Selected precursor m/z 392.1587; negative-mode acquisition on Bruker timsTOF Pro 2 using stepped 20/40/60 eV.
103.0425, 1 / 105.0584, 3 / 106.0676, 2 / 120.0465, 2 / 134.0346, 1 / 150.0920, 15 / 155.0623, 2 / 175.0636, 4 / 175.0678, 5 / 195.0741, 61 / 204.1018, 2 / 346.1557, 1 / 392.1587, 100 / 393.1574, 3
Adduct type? [M-H]-
Formula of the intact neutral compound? C20H22F3N3O2
Inferred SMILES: CCOCc1cccc(NC(=O)C2CCc3nc(C)nc(C(F)(F)F)c3C2)c1
